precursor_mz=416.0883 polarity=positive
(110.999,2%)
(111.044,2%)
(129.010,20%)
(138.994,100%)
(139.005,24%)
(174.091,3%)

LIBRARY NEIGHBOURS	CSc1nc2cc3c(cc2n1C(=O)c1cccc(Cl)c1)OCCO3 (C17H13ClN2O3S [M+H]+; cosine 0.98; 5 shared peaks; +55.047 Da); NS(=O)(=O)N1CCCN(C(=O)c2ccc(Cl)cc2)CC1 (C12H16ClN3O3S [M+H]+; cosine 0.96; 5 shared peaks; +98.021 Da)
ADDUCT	[M+H]+
NEUTRAL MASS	415.0823
FORMULA	C21H18ClNO6
PRECURSOR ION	C21H19ClNO6+
FRAGMENTS	174.091 C11H12NO+, 138.994 C7H4ClO+
NAME	acemetacin
SMILES	COc1ccc2c(c1)c(CC(=O)OCC(=O)O)c(C)n2C(=O)c1ccc(Cl)cc1
INSTRUMENT	Orbitrap ID-X
COLLISION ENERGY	NCE 60%
